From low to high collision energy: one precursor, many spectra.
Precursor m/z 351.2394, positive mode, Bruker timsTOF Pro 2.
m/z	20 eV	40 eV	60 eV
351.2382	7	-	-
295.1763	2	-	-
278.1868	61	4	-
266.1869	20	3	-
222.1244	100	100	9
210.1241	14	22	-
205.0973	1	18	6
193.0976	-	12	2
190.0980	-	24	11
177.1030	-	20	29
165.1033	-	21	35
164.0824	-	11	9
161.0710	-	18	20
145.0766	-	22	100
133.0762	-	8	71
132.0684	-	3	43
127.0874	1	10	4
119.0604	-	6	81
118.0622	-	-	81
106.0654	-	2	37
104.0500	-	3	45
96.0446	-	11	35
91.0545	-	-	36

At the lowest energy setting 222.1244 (C11H16N3O2+) is the base peak; at the highest, 145.0766 (C9H9N2+) is.
{"adduct": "[M+H]+", "fragments": "278.1868 C15H24N3O2+; 266.1869 C14H24N3O2+; 222.1244 C11H16N3O2+; 210.1241 C10H16N3O2+; 205.0973 C11H13N2O2+; 193.0976 C10H13N2O2+; 190.0980 C10H12N3O+; 177.1030 C10H13N2O+", "formula": "C18H30N4O3", "smiles": "CCC(=O)NCC1CC(=O)N(C(C)(C)C)C1c1cnn(CCOC)c1"}
